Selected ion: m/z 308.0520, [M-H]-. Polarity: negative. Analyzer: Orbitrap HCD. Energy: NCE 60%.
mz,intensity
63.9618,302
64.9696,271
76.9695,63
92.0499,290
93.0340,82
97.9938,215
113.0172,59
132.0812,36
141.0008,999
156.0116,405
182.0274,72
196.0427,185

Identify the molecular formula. C13H15N3O2S2. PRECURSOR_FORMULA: C13H14N3O2S2-. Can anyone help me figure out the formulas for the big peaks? 156.0116 C6H6NO2S-, 141.0008 C6H5O2S-, 97.9938 C3H2N2S-, 64.9696 HO2S-, 63.9618 O2S-. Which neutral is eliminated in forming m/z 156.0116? C7H8N2S. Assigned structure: O=S(=O)(NC1CCN(c2nccs2)C1)c1ccccc1.
